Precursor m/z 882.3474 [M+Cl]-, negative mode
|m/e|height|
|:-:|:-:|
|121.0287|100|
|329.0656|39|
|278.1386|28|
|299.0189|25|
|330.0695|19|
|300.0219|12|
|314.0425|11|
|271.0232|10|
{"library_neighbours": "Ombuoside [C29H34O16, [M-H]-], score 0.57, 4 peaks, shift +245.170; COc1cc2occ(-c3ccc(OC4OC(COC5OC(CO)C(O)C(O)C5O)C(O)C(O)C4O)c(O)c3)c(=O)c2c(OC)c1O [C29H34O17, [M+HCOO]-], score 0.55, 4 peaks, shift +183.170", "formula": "C46H57NO14", "precursor_ion": "C46H57ClNO14-", "fragments": "278.1386 C15H20NO4-", "class": "Lipids and lipid-like molecules / Prenol lipids", "groups": "ester, amide, ketone, alcohol, benzene ring", "name": "Taxol C", "smiles": "CCCCCC(=O)NC(c1ccccc1)C(O)C(=O)OC1CC2(O)C(OC(=O)c3ccccc3)C3C4(OC(C)=O)COC4CC(O)C3(C)C(=O)C(OC(C)=O)C(=C1C)C2(C)C", "main_genus": "Taxus", "instrument": "Orbitrap ID-X", "collision_energy": "NCE 20/30/60 merged"}
